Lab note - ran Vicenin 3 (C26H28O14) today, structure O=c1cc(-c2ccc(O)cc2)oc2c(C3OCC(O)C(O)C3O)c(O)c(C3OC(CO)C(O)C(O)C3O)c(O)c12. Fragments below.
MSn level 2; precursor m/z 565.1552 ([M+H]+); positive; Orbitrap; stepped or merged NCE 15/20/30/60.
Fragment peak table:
- 295.060 | 95 C17H11O5+
- 307.060 | 65 C18H11O5+
- 325.071 | 91 C18H13O6+
- 337.071 | 59 C19H13O6+
- 445.112 | 53 C22H21O10+
- 457.112 | 63 C23H21O10+
- 547.144 | 100 C26H27O13+
- 565.155 | 73 C26H29O14+
